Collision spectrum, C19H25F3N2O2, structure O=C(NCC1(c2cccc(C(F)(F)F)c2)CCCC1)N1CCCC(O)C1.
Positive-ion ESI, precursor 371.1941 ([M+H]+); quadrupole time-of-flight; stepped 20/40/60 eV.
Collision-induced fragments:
+++ (30-100%) at m/z 371.1951 [C19H26F3N2O2+] 84.0812 [C5H10N+] 102.0918 [C5H12NO+].
++ (5-30%) at m/z 159.0422 [C8H6F3+] 128.0709 [C6H10NO2+].
+ (0-5%) at m/z 244.1309 [C13H17F3N+] 185.0576 [C10H8F3+] 333.1776 [C19H23F2N2O+] 228.1033 [C14H14NO2+].
